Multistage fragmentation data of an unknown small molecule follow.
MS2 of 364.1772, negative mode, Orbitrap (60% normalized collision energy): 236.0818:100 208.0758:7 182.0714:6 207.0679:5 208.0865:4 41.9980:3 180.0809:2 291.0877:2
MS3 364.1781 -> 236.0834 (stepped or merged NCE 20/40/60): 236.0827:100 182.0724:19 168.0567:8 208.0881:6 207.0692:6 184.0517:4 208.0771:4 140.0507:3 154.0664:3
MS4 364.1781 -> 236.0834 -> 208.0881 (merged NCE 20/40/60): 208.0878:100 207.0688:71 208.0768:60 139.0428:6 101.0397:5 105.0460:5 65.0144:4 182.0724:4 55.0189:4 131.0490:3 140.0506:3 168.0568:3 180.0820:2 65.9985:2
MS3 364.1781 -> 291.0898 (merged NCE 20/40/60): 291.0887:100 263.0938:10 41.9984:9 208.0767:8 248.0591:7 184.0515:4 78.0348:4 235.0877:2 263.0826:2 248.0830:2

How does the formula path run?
C20H22N5O2- -(C6H12N2O)-> C14H10N3O- -(CO)-> C13H10N3-
C20H22N5O2- -(C4H11N)-> C16H11N4O2-
1. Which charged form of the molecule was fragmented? [M-H]-
2. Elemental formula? C20H23N5O2
3. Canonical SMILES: CCN(CC)C(=O)N1CCc2nc3cc(-c4ccccc4)[nH]n3c(=O)c2C1
